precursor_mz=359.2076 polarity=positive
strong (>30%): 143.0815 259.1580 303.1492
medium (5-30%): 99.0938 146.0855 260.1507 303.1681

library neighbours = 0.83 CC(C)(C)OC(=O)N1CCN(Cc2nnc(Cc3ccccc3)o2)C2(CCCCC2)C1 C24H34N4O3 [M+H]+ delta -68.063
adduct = [M+H]+
candidate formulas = C15H31FO8 (+0.1 ppm), C19H26N4O3 (-0.5 ppm), C17H23FN8 (-7.4 ppm); 46 CHNOPSFCl formulas within 10 ppm
formula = C19H26N4O3
precursor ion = C19H27N4O3+
rdbe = 9
smiles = CC(C)(C)OC(=O)N1CCN(Cc2nnc(Cc3ccccc3)o2)CC1
instrument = Bruker timsTOF Pro 2
collision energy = 20 eV
ccs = 187.0
